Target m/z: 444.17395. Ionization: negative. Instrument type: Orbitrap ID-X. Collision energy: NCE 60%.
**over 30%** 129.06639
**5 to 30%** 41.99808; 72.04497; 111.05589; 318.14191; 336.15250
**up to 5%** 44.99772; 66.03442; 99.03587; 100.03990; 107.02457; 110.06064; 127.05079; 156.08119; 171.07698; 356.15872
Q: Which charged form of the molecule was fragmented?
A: [M+HCOO]-
Q: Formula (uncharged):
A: C19H24F3N3O3
Q: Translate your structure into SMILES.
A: CC(=O)N1CC(O)CC1C(=O)NC1CN(CC(F)(F)F)CC1c1ccccc1
